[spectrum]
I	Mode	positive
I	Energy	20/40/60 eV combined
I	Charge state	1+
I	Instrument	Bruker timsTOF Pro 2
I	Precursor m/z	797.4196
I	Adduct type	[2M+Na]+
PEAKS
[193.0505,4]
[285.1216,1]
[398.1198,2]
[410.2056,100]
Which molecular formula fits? C21H29N3O4. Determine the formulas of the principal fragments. 410.2056 C21H29N3NaO4+. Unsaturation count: 9. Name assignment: 4-[3-(1,3-dioxaindan-5-yl)propanoyl]-N-cyclohexylpiperazine-1-carboxamide. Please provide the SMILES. c1(CCC(=O)N2CCN(C(=O)NC3CCCCC3)CC2)ccc2c(c1)OCO2.
